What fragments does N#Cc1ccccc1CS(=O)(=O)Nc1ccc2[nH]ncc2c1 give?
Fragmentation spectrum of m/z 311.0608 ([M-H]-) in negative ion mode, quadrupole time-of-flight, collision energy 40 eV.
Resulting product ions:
{"peaks": [
  {"x": 102.0362, "y": 2, "ion": "C7H4N-"},
  {"x": 104.0380, "y": 30},
  {"x": 130.0417, "y": 29, "ion": "C7H4N3-"},
  {"x": 131.0493, "y": 100},
  {"x": 144.0571, "y": 6},
  {"x": 195.0109, "y": 3, "ion": "C7H5N3O2S-"}
]}
